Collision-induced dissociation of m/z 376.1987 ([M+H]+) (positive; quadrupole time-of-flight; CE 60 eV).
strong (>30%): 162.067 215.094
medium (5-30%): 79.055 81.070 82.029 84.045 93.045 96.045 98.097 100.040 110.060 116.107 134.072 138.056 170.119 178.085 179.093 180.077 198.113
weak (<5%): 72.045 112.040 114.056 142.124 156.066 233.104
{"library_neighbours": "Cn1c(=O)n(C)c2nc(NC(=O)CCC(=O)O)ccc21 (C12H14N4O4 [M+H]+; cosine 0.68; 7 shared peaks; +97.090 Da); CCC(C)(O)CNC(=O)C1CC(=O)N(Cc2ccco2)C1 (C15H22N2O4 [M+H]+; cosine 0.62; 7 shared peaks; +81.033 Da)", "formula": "C18H25N5O4", "fragments": "215.094 C11H11N4O+, 162.067 C8H8N3O+, 100.040 C4H6NO2+", "rdbe": "9", "smiles": "CC(C)C1(O)CN(C(=O)CCC(=O)Nc2ccc3c(n2)n(C)c(=O)n3C)C1"}
